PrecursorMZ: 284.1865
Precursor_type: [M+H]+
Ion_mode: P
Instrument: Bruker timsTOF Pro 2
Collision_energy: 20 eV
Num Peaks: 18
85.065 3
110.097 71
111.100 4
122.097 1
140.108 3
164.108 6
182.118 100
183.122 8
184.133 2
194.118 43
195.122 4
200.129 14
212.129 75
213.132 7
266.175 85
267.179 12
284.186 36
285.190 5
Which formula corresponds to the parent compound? C15H25NO4. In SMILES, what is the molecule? O=C(CCOC1CCOCC1)N1CCC(O)(C2CC2)C1. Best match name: 1-(3-cyclopropyl-3-hydroxypyrrolidin-1-yl)-3-(oxan-4-yloxy)propan-1-one.
